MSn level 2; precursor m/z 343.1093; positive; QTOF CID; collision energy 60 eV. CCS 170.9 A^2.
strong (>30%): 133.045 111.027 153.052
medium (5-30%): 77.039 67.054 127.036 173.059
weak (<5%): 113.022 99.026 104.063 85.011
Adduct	[M+H]+
Formula	C16H17F3N2OS
Smiles	FC(F)(F)c1cccc(C(C)NC(=O)NCCc2cccs2)c1
